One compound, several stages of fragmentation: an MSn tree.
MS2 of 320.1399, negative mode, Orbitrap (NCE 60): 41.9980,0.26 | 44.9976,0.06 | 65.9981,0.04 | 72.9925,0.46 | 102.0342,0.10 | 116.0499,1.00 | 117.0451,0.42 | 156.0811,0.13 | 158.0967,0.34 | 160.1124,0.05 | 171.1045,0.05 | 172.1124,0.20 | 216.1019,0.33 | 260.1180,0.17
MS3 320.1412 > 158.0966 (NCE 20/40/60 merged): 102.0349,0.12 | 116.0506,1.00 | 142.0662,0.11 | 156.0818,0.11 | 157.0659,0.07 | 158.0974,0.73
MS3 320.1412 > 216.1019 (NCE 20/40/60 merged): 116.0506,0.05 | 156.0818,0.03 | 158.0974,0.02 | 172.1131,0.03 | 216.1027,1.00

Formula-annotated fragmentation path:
C19H18N3O2- -(C8H6N2O2)-> C11H12N-
{"adduct": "[M-H]-", "formula": "C19H19N3O2", "smiles": "CC(C)(C)c1ccc(C(=O)Nc2cc(-c3ccccn3)no2)cc1", "name": "4-TERT-BUTYL-N-[3-(PYRIDIN-2-YL)-1,2-OXAZOL-5-YL]BENZAMIDE"}
